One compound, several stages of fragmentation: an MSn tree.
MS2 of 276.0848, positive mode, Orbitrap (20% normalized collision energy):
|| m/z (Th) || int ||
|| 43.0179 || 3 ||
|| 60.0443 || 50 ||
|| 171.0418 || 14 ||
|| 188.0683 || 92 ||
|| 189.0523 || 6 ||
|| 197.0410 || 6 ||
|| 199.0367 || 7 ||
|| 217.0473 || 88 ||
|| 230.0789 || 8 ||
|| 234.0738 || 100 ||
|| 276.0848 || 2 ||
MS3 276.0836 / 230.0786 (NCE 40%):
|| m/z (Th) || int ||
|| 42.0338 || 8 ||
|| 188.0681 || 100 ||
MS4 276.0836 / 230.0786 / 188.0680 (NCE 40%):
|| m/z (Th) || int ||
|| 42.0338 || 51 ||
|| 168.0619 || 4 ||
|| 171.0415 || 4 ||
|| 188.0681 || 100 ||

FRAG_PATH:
C12H13F3NO3+, minus CH2O2 gives C11H11F3NO+, minus C2H2O gives C9H9F3N+
adduct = [M+H]+
formula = C12H12F3NO3
smiles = CC(=O)NC(C)(C(=O)O)c1cccc(C(F)(F)F)c1
name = 2-acetamido-2-[3-(trifluoromethyl)phenyl]propanoic acid
